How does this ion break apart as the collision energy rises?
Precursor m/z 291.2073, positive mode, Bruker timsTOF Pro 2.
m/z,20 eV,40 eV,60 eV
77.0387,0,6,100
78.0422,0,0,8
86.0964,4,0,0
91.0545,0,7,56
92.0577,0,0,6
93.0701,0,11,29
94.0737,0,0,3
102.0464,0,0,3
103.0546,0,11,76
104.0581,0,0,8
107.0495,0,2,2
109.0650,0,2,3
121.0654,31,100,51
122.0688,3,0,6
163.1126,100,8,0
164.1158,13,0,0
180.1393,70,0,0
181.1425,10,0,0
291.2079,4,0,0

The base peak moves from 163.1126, C11H15O+, at the lowest energy to 77.0387, C6H5+, at the highest.
- Which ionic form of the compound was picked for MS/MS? [M+H]+
- Product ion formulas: 180.1393 C11H18NO+, 163.1126 C11H15O+, 121.0654 C8H9O+, 103.0546 C8H7+, 93.0701 C7H9+, 91.0545 C7H7+, 77.0387 C6H5+
- What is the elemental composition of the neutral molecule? C17H26N2O2
- Candidate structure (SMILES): C1(NC(=O)NCCc2cccc(OCCC)c2)CC(C)C1
- Known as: 3-(3-methylcyclobutyl)-1-[2-(3-propoxyphenyl)ethyl]urea
